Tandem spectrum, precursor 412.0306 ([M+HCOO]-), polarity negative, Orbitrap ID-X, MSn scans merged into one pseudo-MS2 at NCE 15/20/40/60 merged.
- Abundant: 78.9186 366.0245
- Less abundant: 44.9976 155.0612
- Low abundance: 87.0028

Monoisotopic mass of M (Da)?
367.0320
Empirical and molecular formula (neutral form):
C18H14BrN3O
Major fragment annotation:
366.0245 C18H13BrN3O-, 155.0612 C10H7N2-, 78.9186 Br-
What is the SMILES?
c1cc(-c2cccnc2)ncc1C(=O)NCc1ccccc1Br
Compound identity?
N-[(2-BROMOPHENYL)METHYL]-[2,3'-BIPYRIDINE]-5-CARBOXAMIDE
